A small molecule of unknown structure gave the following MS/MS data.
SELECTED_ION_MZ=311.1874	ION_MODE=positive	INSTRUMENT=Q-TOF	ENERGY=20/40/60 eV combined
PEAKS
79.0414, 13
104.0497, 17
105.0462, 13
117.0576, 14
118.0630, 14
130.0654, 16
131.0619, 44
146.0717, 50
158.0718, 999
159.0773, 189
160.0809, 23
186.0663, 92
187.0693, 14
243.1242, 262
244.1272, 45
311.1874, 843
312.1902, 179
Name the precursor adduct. [M+H]+. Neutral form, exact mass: 310.1794. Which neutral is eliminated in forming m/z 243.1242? C5H8. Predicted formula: C18H22N4O. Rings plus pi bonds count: 10. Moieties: amide; pyridine; pyrazole. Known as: N-cyclopropyl-N-(1-cyclopropylethyl)-2-[5-(pyridin-4-yl)-1H-pyrazol-1-yl]acetamide. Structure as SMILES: CC(C1CC1)N(C(=O)Cn1nccc1-c1ccncc1)C1CC1.
